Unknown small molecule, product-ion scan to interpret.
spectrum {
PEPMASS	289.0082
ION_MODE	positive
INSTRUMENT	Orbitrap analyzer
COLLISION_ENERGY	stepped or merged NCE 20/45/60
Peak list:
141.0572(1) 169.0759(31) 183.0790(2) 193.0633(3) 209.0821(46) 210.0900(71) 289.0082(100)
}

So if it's [M+H]+, the molecule itself is 289.0082 - 1.0073 = 288.0009 Da.
The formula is C12H9BrN4 (-0.5 ppm, RDBE 10).
Consistent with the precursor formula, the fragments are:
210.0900 C12H10N4+, loss of a bromine radical (Br)
209.0821 C12H9N4+, loss of hydrogen bromide (BrH)
Each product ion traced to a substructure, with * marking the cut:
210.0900 *c1ccc2[nH]cc(-c3ccnc(N)n3)c2c1
209.0821 *c1ccc2[nH]cc(-c3ccnc(N)n3)c2c1
So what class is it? Organoheterocyclic compounds > Indoles and derivatives
It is 4-(5-bromo-1H-indol-3-yl)pyrimidin-2-amine, C12H9BrN4; SMILES string c12cc(Br)ccc1[nH]cc2-c1ccnc(N)n1.
